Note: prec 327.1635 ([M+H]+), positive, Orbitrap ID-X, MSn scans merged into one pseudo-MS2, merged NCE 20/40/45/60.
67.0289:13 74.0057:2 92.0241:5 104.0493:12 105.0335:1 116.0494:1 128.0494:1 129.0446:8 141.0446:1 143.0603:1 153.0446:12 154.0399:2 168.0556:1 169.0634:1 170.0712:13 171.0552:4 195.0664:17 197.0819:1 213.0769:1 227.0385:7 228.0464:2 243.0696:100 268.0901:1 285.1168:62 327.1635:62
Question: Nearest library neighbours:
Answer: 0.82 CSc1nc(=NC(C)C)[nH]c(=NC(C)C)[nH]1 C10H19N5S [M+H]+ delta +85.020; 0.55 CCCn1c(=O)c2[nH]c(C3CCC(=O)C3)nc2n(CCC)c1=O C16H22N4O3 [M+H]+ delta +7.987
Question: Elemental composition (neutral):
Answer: C18H22N4S
Question: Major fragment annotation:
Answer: 285.1168 C15H17N4S+; 243.0696 C12H11N4S+
Question: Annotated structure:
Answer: CCCN(CCC)c1nc(SC)nc(-c2ccccc2)c1C#N
